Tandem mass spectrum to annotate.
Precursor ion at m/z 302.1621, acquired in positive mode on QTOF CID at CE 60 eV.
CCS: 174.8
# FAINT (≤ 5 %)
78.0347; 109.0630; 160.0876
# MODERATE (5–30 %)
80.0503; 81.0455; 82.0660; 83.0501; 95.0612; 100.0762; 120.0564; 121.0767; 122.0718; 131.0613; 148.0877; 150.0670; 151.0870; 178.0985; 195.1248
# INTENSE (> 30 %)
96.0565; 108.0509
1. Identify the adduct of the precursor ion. [M+H]+
2. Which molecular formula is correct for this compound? C15H19N5O2
3. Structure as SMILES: Cc1cc[nH]c1C(=O)NC1CCOCC1Nc1ccncn1
